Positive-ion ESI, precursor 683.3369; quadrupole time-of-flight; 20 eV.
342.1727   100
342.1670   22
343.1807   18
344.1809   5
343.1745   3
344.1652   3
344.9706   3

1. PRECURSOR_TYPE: [2M+H]+
2. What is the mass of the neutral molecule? 341.1652
3. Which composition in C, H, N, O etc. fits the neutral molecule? C18H20FN5O
